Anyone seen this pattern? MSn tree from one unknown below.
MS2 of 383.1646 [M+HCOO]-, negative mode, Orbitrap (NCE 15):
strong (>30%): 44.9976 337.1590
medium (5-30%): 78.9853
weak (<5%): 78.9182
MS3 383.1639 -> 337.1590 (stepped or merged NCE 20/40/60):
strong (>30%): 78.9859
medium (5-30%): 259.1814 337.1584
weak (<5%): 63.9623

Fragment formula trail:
C18H27N2O5S- -(CH2O2)-> C17H25N2O3S-
formula: C17H26N2O3S
smiles: c1ccccc1C(C)NC(=O)CN(C1CCCCC1)S(C)(=O)=O
